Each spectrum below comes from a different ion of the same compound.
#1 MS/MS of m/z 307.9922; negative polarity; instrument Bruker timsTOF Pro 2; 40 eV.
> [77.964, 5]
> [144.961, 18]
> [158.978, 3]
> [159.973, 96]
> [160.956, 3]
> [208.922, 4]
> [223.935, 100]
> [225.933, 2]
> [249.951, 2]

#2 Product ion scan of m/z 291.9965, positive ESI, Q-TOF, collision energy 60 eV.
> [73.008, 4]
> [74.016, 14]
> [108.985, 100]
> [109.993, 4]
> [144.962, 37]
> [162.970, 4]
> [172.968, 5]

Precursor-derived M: 308.9995 from 307.9922 as [M-H]-; 308.9998 from 291.9965 as [M+H-H2O]+.
1. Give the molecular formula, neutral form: C11H13Cl2NO3S
2. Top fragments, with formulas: from the [M+H-H2O]+ precursor, 144.962 C6H3Cl2+; 109.993 C6H3Cl+; 108.985 C6H2Cl+; 74.016 C6H2+; 73.008 C6H+
3. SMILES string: CC1(O)CC(NS(=O)(=O)c2cc(Cl)cc(Cl)c2)C1
